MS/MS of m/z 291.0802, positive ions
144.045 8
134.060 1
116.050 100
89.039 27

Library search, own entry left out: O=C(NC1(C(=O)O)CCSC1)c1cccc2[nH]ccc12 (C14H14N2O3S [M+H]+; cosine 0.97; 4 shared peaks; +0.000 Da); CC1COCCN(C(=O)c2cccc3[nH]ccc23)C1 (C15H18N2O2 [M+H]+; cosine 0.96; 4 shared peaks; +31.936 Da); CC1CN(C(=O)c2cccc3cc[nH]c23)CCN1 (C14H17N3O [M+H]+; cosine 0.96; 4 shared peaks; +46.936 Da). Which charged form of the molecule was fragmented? [M+H]+. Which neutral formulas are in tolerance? C14H14N2O3S (+1.4 ppm), C17H10F4 (+3.7 ppm), C9H21Cl2N2O2P (+4.0 ppm); 56 CHNOPSFCl formulas within 10 ppm. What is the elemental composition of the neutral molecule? C14H14N2O3S. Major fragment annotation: 144.045 C9H6NO+, 116.050 C8H6N+. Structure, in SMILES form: O=C(NC1(C(=O)O)CCSC1)c1cccc2cc[nH]c12. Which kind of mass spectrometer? Bruker timsTOF Pro 2. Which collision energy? 60 eV. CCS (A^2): 163.7.
